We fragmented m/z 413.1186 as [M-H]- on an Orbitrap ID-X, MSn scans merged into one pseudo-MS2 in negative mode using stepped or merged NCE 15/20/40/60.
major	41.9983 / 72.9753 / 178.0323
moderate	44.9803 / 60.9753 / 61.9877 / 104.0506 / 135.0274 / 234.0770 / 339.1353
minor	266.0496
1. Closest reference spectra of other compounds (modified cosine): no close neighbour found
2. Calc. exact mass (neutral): 414.1263
3. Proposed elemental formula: C22H18N6OS
4. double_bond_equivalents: 17
5. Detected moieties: amide; thioether; benzene ring; pyrazole
6. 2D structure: O=C(CSc1nnc2c3cc(-c4ccccc4)nn3ccn12)NCc1ccccc1
7. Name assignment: N-BENZYL-2-[(9-PHENYLPYRAZOLO[1,5-A][1,2,4]TRIAZOLO[3,4-C]PYRAZIN-3-YL)SULFANYL]ACETAMIDE
